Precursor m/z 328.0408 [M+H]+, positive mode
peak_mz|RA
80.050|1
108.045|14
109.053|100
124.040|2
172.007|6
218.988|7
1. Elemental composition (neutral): C14H14ClNO4S
2. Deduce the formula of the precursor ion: C14H15ClNO4S+
3. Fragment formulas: 218.988 C8H8ClO3S+; 172.007 C6H6NO3S+; 109.053 C6H7NO+; 108.045 C6H6NO+
4. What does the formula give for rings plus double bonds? 8
5. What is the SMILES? COc1cc(C)c(Cl)cc1S(=O)(=O)Nc1ccccc1O
6. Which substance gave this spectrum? 5-chloro-N-(2-hydroxyphenyl)-2-methoxy-4-methylbenzene-1-sulfonamide
7. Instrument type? Bruker timsTOF Pro 2
8. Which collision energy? 20 eV
9. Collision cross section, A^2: 167.4
